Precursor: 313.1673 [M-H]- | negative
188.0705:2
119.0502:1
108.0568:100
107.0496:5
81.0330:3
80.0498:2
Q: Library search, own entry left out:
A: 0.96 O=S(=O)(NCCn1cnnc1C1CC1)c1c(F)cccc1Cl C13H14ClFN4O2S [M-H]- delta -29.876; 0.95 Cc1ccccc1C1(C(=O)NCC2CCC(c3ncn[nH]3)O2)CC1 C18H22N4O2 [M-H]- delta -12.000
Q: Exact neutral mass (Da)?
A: 314.1743
Q: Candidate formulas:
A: C17H22N4O2 (+1.0 ppm), C12H23ClN8 (+3.7 ppm), C9H27ClN8S (-7.1 ppm), C11H27ClN4O4 (+7.9 ppm); 29 CHNOPSFCl formulas within 10 ppm
Q: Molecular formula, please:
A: C17H22N4O2
Q: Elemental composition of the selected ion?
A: C17H21N4O2-
Q: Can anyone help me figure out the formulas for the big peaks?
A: 108.0568 C5H6N3-
Q: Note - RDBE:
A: 9
Q: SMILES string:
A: c1c(C(C)C)ccc(O)c1C(=O)NCCn1cnnc1C1CC1
Q: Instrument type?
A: Bruker timsTOF Pro 2
Q: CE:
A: 60 eV
Q: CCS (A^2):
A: 184.8
